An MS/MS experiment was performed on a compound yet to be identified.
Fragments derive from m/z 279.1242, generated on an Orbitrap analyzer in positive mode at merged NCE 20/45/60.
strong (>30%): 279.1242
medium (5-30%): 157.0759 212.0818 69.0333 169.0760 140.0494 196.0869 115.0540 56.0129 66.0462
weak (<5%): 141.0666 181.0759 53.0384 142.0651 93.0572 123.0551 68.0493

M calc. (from [M+H-H2O]+): 279.1242 + 17.0033 = 296.1275 Da
14 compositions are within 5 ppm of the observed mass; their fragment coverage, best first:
C16H16N4O2 +0.5 ppm, 96%
C13H17FN4O3 -3.3 ppm, 74%
C8H18ClFN8O -0.4 ppm, 66%
C8H20N6O4S +2.7 ppm, 32%
C11H16F4N4O +4.9 ppm, 21%
best_formula=C16H16N4O2 ppm_error=+0.5 rdbe=11
Observed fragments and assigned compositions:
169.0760 C11H9N2+, loss of C5H6N2O
157.0759 C10H9N2+, loss of C6H6N2O
142.0651 C10H8N+, loss of C6H7N3O
140.0494 C10H6N+, loss of C6H9N3O
Each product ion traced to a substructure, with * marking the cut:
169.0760 *Cn1cc(C(*)c2ccccc2)cn1
157.0759 *C(c1ccccc1)c1cnn(*)c1
In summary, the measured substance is OC(c1ccccc1)c1cnn(Cc2noc(C3CC3)n2)c1, of composition C16H16N4O2.
